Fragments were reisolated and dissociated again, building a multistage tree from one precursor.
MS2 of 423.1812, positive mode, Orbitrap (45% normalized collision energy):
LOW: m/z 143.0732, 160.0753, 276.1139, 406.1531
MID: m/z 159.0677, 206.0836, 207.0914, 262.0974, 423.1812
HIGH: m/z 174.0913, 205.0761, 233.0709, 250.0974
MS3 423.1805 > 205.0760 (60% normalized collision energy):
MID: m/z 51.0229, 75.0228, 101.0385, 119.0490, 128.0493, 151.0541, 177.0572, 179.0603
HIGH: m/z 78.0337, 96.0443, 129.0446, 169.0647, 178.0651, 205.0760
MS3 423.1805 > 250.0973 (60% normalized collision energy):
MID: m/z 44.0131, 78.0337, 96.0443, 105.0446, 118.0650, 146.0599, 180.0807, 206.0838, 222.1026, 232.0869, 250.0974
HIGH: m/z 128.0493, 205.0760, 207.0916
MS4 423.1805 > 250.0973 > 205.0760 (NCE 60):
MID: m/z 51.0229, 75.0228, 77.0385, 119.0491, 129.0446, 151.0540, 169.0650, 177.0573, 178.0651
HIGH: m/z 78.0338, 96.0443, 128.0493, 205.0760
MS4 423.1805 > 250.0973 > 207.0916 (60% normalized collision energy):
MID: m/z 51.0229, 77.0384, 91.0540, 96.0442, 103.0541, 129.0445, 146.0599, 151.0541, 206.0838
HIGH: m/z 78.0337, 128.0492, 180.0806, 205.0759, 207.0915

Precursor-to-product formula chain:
C26H23N4O2+ -(C12H14N2O2)-> C14H9N2+
C26H23N4O2+ -(C11H11NO)-> C15H12N3O+ -(CH3NO)-> C14H9N2+
C26H23N4O2+ -(C11H11NO)-> C15H12N3O+ -(CHNO)-> C14H11N2+
adduct: [M+H]+
formula: C26H22N4O2
class: Organoheterocyclic compounds / Quinolines and derivatives
name: N-[2-(5-METHOXY-1H-INDOL-3-YL)ETHYL]-2-(PYRIDIN-2-YL)QUINOLINE-4-CARBOXAMIDE
smiles: c1cccc(-c2cc(C(=O)NCCc3c[nH]c4ccc(OC)cc34)c3ccccc3n2)n1
